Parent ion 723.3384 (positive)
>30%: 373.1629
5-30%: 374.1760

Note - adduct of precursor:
[2M+Na]+
Mass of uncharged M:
350.1743
Deduce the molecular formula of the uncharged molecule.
C20H22N4O2
Instrument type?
Bruker timsTOF Pro 2
Collision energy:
20 eV
CCS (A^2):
252.5
